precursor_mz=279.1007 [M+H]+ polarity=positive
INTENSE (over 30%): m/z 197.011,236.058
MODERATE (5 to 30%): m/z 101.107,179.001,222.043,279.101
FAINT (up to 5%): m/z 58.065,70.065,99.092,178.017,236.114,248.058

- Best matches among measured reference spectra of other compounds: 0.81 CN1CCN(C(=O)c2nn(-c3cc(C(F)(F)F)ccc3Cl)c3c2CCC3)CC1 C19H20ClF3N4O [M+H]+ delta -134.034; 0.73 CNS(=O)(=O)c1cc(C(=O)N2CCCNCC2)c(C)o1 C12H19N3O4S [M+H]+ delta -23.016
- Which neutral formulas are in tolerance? C13H15ClN4O (-0.1 ppm), C10H18N2O5S (-0.8 ppm), C5H17Cl2FN8 (-1.1 ppm), C13H23ClS2 (+1.6 ppm), C10H16ClFN4O2 (-4.2 ppm); 18 CHNOPSFCl formulas within 5 ppm
- Which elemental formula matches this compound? C13H15ClN4O
- Exercise: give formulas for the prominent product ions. 236.058 C11H11ClN3O+, 179.001 C8H4ClN2O+, 101.107 C5H13N2+
- Which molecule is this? 5-chloro-3-(4-methylpiperazine-1-carbonyl)-1H-indazole
- 2D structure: CN1CCN(C(=O)c2n[nH]c3ccc(Cl)cc23)CC1
- Instrument: Orbitrap ID-X
- Collision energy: NCE 30
